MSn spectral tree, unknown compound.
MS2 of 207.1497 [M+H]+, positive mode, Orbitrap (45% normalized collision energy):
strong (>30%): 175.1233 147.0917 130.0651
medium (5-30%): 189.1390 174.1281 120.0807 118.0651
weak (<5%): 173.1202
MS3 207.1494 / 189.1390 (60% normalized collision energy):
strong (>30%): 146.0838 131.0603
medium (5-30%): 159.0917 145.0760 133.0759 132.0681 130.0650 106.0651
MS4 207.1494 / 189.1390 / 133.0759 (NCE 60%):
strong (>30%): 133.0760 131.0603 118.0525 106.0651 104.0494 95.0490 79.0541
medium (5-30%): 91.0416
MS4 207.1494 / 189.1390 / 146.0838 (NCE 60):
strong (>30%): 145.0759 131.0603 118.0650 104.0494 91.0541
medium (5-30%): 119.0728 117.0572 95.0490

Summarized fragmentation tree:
C12H19N2O+, minus H2O gives C12H17N2+, minus C4H8 gives C8H9N2+
C12H19N2O+, minus H2O gives C12H17N2+, minus C3H7 gives C9H10N2+
{"formula": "C12H18N2O", "smiles": "Cc1cc(CCCC)ccc1N=CNO"}
